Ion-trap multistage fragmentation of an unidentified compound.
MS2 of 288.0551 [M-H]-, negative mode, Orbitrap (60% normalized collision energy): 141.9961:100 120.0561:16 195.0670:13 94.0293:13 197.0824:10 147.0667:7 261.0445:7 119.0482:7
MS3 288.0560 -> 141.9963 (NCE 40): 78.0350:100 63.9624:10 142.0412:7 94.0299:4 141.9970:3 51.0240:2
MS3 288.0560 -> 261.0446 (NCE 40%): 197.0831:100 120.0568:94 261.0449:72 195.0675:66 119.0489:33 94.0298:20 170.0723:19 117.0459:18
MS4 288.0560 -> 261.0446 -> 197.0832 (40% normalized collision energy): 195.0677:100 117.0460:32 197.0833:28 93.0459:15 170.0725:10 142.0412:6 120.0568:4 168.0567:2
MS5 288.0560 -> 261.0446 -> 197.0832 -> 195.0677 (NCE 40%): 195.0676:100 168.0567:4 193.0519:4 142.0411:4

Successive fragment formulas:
C12H10N5O2S- -(C7H6N4)-> C5H4NO2S-
C12H10N5O2S- -(CHN)-> C11H9N4O2S-
- Formula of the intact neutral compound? C12H11N5O2S
- Top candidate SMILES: Cc1cnn2cc(NS(=O)(=O)c3cccnc3)cnc12
